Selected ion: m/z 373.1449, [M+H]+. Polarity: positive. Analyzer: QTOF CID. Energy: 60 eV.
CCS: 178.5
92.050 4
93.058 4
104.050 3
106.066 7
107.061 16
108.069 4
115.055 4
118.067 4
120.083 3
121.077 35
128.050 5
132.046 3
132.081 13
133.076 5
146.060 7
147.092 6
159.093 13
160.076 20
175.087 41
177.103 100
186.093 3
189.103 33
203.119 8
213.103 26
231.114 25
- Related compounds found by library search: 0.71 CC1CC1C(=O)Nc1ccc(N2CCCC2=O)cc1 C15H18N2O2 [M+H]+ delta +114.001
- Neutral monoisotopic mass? 372.1368
- Which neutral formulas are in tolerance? C17H20N6O2S (+2.1 ppm), C12H26FN4O4PS (-5.4 ppm), C12H20F4N6OS (+5.6 ppm), C11H25ClN6O4S (+8.0 ppm), C17H22F6S (+8.0 ppm); 106 CHNOPSFCl formulas within 10 ppm
- So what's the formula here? C17H20N6O2S
- What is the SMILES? C1(n2nnnc2SCCC(=O)Nc2ccc(N3CCCC3=O)cc2)CC1
